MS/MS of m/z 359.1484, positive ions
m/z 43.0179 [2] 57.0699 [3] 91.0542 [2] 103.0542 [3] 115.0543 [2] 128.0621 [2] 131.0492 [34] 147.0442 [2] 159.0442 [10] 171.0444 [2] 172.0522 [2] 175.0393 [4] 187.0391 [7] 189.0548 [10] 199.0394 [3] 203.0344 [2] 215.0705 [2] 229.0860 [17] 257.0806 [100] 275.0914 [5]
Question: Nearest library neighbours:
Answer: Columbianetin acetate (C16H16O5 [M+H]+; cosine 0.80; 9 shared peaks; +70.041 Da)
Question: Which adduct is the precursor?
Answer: [M+H]+
Question: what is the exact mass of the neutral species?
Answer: 358.1416
Question: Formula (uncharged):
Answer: C20H22O6
Question: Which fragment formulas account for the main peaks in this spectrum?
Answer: 257.0806 C15H13O4+, 229.0860 C14H13O3+, 131.0492 C9H7O+
Question: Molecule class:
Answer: Phenylpropanoids and polyketides / Coumarins and derivatives
Question: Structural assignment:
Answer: C=C1COC(c2c(OC)ccc3ccc(=O)oc23)C1OC(=O)CC(C)C
Question: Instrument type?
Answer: Orbitrap ID-X
Question: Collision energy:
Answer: NCE 15/20/60 merged
